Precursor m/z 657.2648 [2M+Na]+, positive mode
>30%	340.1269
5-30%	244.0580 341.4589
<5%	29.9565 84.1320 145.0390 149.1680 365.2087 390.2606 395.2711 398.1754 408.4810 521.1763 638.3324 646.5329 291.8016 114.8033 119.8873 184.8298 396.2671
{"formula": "C16H19N3O4", "fragments": "340.1269 C16H19N3NaO4+; 244.0580 C11H11NNaO4+", "smiles": "COc1ccc(NC(=O)CCn2nc(C)cc2C)c(C(=O)O)c1", "instrument": "Bruker timsTOF Pro 2", "collision_energy": "40 eV", "ccs": "237.0"}
